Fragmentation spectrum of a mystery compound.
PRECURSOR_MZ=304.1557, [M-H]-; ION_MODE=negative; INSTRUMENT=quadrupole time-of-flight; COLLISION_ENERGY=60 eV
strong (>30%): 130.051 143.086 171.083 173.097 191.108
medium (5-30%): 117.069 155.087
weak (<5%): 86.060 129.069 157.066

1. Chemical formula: C17H23NO4
2. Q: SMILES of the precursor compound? Cc1ccc(CCCCC(=O)N2CCOCC2C(=O)O)cc1
